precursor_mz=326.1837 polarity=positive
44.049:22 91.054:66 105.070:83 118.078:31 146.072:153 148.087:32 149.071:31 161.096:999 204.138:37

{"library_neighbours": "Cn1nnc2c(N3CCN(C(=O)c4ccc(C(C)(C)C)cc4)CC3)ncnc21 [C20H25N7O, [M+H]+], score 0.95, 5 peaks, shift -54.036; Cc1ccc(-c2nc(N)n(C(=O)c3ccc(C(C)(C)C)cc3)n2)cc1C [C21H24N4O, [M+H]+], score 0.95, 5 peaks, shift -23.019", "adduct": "[M+Na]+", "neutral_mass": "303.1947", "formula": "C17H25N3O2", "instrument": "Orbitrap ID-X", "collision_energy": "NCE 60"}
